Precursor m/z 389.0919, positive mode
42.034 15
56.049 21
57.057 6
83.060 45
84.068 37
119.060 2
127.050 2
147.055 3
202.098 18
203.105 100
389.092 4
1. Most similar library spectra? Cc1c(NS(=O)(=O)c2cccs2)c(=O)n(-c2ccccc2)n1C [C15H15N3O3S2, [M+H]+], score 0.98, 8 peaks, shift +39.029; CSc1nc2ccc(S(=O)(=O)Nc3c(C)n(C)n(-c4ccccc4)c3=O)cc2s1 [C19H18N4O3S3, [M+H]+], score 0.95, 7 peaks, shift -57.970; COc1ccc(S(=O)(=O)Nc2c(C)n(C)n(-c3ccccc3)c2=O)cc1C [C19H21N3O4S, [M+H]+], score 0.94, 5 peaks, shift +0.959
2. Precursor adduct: [M+H]+
3. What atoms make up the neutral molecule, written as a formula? C17H16N4O5S
4. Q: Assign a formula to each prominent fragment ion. 202.098 C11H12N3O+, 84.068 C4H8N2+, 83.060 C4H7N2+
5. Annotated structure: Cc1c(NS(=O)(=O)c2ccccc2[N+](=O)[O-])c(=O)n(-c2ccccc2)n1C
6. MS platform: Orbitrap ID-X, MSn scans merged into one pseudo-MS2
7. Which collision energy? stepped or merged NCE 20/30/40/60
